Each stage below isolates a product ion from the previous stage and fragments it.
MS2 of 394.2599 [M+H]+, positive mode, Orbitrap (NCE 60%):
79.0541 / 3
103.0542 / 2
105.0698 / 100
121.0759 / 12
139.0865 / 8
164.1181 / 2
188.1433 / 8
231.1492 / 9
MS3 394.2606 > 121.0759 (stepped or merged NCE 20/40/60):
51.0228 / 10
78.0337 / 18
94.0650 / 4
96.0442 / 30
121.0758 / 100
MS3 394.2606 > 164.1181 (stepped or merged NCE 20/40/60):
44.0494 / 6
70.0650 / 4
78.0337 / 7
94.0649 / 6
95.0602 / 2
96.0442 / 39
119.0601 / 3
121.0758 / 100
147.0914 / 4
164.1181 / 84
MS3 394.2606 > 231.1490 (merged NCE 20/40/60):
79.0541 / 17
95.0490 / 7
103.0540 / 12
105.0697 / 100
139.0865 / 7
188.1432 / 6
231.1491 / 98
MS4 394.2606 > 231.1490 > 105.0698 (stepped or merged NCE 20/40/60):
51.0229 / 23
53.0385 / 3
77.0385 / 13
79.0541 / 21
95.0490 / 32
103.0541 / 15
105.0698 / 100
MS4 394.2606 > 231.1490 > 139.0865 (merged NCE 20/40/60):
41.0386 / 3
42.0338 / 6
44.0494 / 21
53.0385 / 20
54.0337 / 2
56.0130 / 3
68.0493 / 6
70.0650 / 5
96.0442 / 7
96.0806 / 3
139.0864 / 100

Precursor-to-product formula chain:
C23H32N5O+ -(C16H23N3O)-> C7H9N2+
C23H32N5O+ -(C14H18N2O)-> C9H14N3+
C23H32N5O+ -(C9H13N3)-> C14H19N2O+ -(C6H10N2O)-> C8H9+
C23H32N5O+ -(C9H13N3)-> C14H19N2O+ -(C7H8)-> C7H11N2O+
FORMULA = C23H31N5O
SMILES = O=C(NC1CCN(CCc2ccccc2)CC1)N1CCN(c2ccccn2)CC1
NAME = N-[1-(2-phenylethyl)piperidin-4-yl]-4-(pyridin-2-yl)piperazine-1-carboxamide
